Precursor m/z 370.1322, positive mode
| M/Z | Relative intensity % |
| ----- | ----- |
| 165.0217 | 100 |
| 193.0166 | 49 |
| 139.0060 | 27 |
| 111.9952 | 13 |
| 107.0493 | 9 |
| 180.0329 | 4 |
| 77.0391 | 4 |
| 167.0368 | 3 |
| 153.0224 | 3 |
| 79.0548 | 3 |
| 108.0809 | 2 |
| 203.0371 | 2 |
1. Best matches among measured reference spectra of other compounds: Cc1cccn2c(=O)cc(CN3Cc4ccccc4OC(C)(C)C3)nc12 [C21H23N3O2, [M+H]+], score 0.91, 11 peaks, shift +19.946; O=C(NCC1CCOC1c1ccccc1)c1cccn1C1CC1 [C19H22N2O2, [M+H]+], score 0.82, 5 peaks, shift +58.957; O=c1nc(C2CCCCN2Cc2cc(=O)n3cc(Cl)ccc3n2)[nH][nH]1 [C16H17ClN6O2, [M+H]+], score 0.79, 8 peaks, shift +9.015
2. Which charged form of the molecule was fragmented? [M+H]+
3. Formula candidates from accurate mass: C20H20ClN3O2 (+1.4 ppm), C14H21F2NO8 (+3.8 ppm), C11H21F2N7OS2 (+8.7 ppm); 93 CHNOPSFCl formulas within 10 ppm
4. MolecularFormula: C20H20ClN3O2
5. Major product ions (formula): 193.0166 C9H6ClN2O+; 180.0329 C8H7ClN3+; 165.0217 C8H6ClN2+; 107.0493 C7H7O+; 77.0391 C6H5+
6. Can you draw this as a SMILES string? CC1(C)CN(Cc2cc(=O)n3cc(Cl)ccc3n2)Cc2ccccc2O1
7. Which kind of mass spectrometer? Bruker timsTOF Pro 2
8. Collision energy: 60 eV
9. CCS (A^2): 187.0
